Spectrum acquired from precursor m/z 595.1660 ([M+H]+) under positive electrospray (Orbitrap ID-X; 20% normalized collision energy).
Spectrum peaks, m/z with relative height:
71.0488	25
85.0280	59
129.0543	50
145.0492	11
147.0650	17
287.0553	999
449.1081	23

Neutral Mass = 594.1585
Candidate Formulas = C29H33ClFO8P (+0.3 ppm), C27H30O15 (+0.4 ppm), C27H35ClF3O5PS (+0.6 ppm), C28H26N4O11 (-1.8 ppm), C24H34Cl2F5N2O3P (-2.9 ppm); 451 CHNOPSFCl formulas within 5 ppm
Formula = C27H30O15
Precursor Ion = C27H31O15+
Fragments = 287.0553 C15H11O6+, 129.0543 C6H9O3+, 85.0280 C4H5O2+
Class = Flavonoid glycosides
Groups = phenol, alcohol, glycoside, benzene ring
Smiles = CC1OC(OCC2OC(Oc3c(-c4ccc(O)cc4)oc4cc(O)cc(O)c4c3=O)C(O)C(O)C2O)C(O)C(O)C1O
